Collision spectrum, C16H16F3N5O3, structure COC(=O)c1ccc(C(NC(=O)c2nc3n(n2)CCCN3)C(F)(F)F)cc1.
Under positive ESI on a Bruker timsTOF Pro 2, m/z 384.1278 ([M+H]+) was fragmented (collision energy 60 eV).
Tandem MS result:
strong (>30%): 123.031 151.062
medium (5-30%): 139.056 167.051 189.053
weak (<5%): 94.004 95.025 169.072
Collision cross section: 197.8
